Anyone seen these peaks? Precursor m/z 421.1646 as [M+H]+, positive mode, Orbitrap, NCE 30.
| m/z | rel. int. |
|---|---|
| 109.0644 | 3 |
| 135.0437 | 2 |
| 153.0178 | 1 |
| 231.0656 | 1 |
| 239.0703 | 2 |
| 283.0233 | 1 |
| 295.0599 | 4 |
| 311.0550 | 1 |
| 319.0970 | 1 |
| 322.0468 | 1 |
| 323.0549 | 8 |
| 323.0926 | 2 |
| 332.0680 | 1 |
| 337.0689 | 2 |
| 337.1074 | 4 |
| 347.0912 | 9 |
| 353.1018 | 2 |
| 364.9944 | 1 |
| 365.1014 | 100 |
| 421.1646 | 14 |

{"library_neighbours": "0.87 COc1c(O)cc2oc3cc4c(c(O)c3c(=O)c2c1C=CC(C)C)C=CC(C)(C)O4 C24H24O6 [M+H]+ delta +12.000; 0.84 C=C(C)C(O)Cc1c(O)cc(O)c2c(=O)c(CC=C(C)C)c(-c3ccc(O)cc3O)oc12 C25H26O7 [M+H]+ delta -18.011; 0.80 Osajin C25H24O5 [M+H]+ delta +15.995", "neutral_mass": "420.1573", "formula": "C25H24O6", "fragments": "365.1014 C21H17O6+, 347.0912 C21H15O5+, 323.0549 C18H11O6+", "neutral_losses": "C4H8 (butene) to 365.1014", "class": "Phenylpropanoids and polyketides / Flavonoids", "np_class": "Shikimates and Phenylpropanoids; Flavonoids; Flavones", "name": "Kuwanon A", "smiles": "C(C)(C)=CCc1c(-c2ccc(O)c3c2OC(C)(C)C=C3)oc2cc(O)cc(O)c2c1=O", "reported_from": "Morus alba, Morus lhou"}
